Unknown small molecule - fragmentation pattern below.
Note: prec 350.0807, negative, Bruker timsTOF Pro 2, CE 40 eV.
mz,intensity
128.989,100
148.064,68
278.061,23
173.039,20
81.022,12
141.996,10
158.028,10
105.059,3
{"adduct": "[M-H]-", "formula": "C15H17N3O5S", "groups": "carboxylic acid, amide, aniline nitrogen, sulfonamide, benzene ring", "smiles": "CCn1cc(S(=O)(=O)N(C)c2ccc(C(N)=O)cc2)cc1C(=O)O"}
